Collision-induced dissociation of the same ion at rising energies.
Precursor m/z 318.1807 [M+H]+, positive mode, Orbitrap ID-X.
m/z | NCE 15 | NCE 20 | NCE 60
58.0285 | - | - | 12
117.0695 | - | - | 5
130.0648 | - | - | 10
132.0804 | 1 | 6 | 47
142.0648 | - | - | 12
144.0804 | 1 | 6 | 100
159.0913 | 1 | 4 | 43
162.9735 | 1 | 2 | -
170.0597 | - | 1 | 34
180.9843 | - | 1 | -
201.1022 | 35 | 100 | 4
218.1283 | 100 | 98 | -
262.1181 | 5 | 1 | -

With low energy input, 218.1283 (C12H16N3O+) is the prominent product ion; with high energy input, 144.0804 (C10H10N+) is.
1. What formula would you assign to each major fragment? 218.1283 C12H16N3O+, 201.1022 C12H13N2O+, 170.0597 C11H8NO+, 159.0913 C10H11N2+, 144.0804 C10H10N+, 142.0648 C10H8N+, 132.0804 C9H10N+, 58.0285 C2H4NO+
2. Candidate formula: C17H23N3O3
3. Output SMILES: CNC(=O)C(Cc1c[nH]c2ccccc12)NC(=O)OC(C)(C)C
